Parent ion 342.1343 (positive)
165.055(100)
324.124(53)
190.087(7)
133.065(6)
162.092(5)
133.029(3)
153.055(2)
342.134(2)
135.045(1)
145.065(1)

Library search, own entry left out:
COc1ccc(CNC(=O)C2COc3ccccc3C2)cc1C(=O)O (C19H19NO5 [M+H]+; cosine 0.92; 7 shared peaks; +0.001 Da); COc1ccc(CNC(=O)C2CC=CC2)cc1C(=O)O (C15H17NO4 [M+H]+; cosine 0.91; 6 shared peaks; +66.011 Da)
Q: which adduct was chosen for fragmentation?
[M+H]+
Formula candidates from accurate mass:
C13H25Cl2N3O3 (-0.8 ppm), C15H15F4N5 (+1.9 ppm), C19H19NO5 (+2.1 ppm), C20H20FNOS (+6.0 ppm); 59 CHNOPSFCl formulas within 10 ppm
Empirical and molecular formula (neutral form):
C19H19NO5
Which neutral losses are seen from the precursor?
H2O (water) to 324.124
Report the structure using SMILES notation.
c1cc(OC)c(C(=O)O)cc1CNC(=O)C1CCOc2ccccc21
Instrument:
Bruker timsTOF Pro 2
CE:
20 eV
Collision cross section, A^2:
180.9
